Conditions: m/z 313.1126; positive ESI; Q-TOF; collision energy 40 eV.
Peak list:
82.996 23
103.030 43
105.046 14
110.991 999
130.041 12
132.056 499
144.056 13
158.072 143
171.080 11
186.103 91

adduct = [M+H]+
formula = C16H16N4OS
smiles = N#Cc1ccc(N2CCC(NC(=O)c3cccs3)CC2)nc1
